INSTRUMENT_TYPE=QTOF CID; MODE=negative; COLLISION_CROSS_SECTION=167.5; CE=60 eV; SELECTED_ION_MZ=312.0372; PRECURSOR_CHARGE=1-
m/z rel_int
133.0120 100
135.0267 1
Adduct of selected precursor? [M-H]-. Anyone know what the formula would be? C13H15NO4S2. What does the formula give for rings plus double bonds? 7. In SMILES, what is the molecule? CCN(C(C)C(=O)O)S(=O)(=O)c1csc2ccccc12.
